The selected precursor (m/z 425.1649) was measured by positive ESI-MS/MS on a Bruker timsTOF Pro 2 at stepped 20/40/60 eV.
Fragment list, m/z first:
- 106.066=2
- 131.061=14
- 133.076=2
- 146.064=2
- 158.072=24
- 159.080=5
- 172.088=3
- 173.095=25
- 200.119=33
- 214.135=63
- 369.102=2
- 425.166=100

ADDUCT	[M+H]+
FORMULA	C22H24N4O3S
SMILES	CC(C)(C)c1cc(NS(=O)(=O)c2ccc3c(c2)CCC(=O)N3)n(-c2ccccc2)n1
